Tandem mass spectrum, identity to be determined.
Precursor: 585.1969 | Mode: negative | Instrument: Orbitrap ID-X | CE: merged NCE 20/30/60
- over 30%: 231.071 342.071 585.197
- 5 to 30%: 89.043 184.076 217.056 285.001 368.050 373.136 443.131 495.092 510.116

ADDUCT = [M-H]-
FORMULA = C34H35ClN2O3S
GROUPS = carboxylic acid, thioether, benzene ring, pyridine, indole, aryl chloride
SMILES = CC(C)(C)Sc1c(CC(C)(C)C(=O)O)n(Cc2ccc(Cl)cc2)c2ccc(OCc3ccc4ccccc4n3)cc12
NAME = Quiflapon
